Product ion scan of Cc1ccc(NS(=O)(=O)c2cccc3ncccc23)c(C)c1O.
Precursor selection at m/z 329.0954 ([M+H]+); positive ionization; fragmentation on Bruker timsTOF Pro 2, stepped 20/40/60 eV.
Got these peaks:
129.058 100 C9H7N+
329.096 61 C17H17N2O3S+
137.084 28 C8H11NO+
136.076 14 C8H10NO+
102.047 7 C8H6+
194.028 7 C9H8NO2S+
122.060 5 C7H8NO+
128.050 4 C9H6N+
CCS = 171.3
